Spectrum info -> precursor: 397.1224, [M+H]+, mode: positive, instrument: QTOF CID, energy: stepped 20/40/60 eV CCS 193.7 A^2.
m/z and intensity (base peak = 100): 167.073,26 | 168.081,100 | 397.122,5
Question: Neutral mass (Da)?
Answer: 396.1144
Question: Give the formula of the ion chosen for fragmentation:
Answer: C21H21N2O4S+
Question: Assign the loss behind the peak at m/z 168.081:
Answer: C9H11NO4S
Question: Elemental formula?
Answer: C21H20N2O4S
Question: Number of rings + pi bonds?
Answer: 13
Question: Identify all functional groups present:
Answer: sulfonamide; benzene ring; pyridine
Question: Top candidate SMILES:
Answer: O=S(=O)(NC(c1ccccc1)c1ccccn1)c1ccc2c(c1)OCCCO2
Question: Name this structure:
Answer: N-[phenyl(pyridin-2-yl)methyl]-3,4-dihydro-2H-1,5-benzodioxepine-7-sulfonamide
